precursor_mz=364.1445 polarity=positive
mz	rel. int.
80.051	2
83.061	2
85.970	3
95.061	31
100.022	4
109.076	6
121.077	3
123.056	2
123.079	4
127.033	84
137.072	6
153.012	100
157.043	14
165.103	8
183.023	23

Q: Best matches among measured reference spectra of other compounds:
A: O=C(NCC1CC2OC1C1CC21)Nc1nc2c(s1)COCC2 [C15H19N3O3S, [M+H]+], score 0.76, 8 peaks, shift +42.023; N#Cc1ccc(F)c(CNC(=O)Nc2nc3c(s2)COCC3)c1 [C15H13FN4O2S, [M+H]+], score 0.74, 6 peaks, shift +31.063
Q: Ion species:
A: [M+H]+
Q: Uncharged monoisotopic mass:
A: 363.1365
Q: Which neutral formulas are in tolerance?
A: C11H24F3N5OS2 (-0.6 ppm), C16H21N5O3S (+2.0 ppm), C12H20F2N7O2P (-3.3 ppm), C14H20F3N5OS (+8.7 ppm); 85 CHNOPSFCl formulas within 10 ppm
Q: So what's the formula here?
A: C16H21N5O3S
Q: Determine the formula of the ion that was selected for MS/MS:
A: C16H22N5O3S+
Q: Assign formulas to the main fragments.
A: 153.012 C6H5N2OS+; 127.033 C5H7N2S+; 95.061 C5H7N2+
Q: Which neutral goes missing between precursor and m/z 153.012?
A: C10H17N3O2
Q: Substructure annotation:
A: urea, pyrazole, thiazole
Q: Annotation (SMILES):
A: Cn1cc(C2OCCCC2NC(=O)Nc2nc3c(s2)COCC3)cn1
Q: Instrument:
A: Bruker timsTOF Pro 2
Q: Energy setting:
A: 60 eV
Q: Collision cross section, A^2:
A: 181.6
